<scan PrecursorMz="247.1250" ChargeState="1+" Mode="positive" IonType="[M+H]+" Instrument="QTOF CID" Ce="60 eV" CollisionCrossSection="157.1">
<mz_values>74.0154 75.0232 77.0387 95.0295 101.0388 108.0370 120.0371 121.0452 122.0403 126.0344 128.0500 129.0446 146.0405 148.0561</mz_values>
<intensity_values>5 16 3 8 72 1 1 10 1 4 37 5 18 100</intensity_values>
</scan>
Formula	C14H15FN2O
Smiles	CC1CN(C(=O)Cc2c[nH]c3cc(F)ccc23)C1
